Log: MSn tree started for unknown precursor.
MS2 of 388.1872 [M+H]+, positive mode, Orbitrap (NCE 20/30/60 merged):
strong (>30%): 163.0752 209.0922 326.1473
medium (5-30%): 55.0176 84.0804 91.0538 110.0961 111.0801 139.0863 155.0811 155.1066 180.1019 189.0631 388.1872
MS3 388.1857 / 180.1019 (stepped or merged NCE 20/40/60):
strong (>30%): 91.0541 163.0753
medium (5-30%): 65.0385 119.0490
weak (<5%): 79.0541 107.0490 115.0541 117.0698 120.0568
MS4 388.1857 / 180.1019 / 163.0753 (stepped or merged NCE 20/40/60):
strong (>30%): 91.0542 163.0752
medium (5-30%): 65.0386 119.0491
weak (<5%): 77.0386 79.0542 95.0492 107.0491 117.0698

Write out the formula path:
C20H26N3O5+, minus C10H12N2O3 gives C10H14NO2+, minus H3N gives C10H11O2+
formula	C20H25N3O5
smiles	C1CCCC12NC(=O)N(CCC(=O)NCCc1ccc3c(c1)OCCO3)C2=O
